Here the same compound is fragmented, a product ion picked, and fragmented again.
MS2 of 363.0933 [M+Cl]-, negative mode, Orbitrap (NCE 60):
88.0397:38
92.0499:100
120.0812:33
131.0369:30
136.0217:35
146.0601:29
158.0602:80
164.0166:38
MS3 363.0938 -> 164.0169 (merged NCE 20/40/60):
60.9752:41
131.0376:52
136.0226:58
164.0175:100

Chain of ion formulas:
C18H20ClN2O2S- -(C10H14ClNO)-> C8H6NOS-
Q: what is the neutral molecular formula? C18H20N2O2S. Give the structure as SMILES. S(CC(=O)Nc1ccccc1)CC(=O)Nc1ccc(C)cc1C.
